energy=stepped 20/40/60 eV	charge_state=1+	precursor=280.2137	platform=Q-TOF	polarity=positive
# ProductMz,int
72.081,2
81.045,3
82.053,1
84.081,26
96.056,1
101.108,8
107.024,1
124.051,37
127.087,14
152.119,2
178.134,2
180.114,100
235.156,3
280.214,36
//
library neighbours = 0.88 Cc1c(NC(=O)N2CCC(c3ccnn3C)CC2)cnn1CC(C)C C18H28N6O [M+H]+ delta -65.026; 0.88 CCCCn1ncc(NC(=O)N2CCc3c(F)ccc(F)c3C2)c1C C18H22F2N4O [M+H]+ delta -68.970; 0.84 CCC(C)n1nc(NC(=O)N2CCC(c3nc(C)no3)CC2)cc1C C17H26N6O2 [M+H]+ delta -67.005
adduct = [M+H]+
candidate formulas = C14H25N5O (+1.8 ppm), C11H26FN5O2 (-2.3 ppm), C12H30N3O2P (-4.1 ppm), C13H30ClN3O (-4.7 ppm), C13H29NO5 (+6.6 ppm)
formula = C14H25N5O
precursor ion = C14H26N5O+
smiles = CCCCn1ncc(NC(=O)N2CC(N(C)C)C2)c1C
